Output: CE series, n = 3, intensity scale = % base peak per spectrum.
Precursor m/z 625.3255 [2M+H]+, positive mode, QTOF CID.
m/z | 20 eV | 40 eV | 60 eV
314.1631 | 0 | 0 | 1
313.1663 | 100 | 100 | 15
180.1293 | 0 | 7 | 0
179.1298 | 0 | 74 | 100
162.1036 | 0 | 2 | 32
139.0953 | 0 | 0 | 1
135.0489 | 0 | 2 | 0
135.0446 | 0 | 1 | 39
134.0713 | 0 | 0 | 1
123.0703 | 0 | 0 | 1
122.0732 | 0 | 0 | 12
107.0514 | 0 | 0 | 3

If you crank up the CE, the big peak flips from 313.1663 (C17H21N4O2+) to 179.1298 (C9H15N4+).
Base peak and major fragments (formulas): 313.1663 C17H21N4O2+, 179.1298 C9H15N4+, 162.1036 C9H12N3+, 135.0446 C8H7O2+, 122.0732 C6H8N3+. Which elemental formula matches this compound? C17H20N4O2. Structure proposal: Cc1cc(O)ccc1C(=O)NCc1nnc(C2CC2)n1C1CC1.
